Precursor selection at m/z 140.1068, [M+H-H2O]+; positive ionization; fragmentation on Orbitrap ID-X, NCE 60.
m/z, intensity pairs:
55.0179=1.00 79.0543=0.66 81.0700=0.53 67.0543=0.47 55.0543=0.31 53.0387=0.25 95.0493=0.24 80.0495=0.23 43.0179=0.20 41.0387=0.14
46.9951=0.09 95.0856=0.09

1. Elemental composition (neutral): C8H15NO2
2. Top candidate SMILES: NCC1(CC(=O)O)CCCC1
3. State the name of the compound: Gababutin
